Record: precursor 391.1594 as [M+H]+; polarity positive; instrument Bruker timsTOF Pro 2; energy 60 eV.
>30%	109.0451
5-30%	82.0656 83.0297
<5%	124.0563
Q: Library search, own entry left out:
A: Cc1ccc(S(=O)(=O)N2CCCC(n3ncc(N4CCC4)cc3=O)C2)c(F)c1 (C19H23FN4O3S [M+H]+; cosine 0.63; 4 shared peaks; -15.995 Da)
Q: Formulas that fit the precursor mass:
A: C21H24ClFN2O2 (+2.8 ppm), C13H29Cl2FN6S (-3.7 ppm), C11H22N10O4S (-6.4 ppm), C12H23F4N6O2P (-9.0 ppm); 121 CHNOPSFCl formulas within 10 ppm
Q: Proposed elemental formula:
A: C21H24ClFN2O2
Q: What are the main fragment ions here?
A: 109.0451 C7H6F+, 82.0656 C5H8N+
Q: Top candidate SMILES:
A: c1(CN2CCC(NC(=O)C(C)Oc3ccccc3Cl)CC2)ccccc1F
Q: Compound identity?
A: 2-(2-chlorophenoxy)-N-{1-[(2-fluorophenyl)methyl]piperidin-4-yl}propanamide
